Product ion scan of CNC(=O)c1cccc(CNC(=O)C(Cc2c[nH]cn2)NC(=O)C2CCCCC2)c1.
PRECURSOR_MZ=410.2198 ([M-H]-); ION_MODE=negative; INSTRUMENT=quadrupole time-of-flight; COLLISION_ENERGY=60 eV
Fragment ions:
m/z | intensity | Annotation
----- | ----- | -----
93.046 | 100 | C5H5N2-
104.050 | 23 | C7H6N-
108.056 | 9 | C5H6N3-
121.041 | 8 | C6H5N2O-
126.092 | 29 | C7H12NO-
134.036 | 12 | C6H4N3O-
134.061 | 15 | C8H8NO-
161.072 | 15 | C9H9N2O-
163.088 | 54 | C9H11N2O-
166.088 | 14 | C9H12NO2-
220.109 | 36 | C11H14N3O2-
283.120 | 19 | C15H15N4O2-
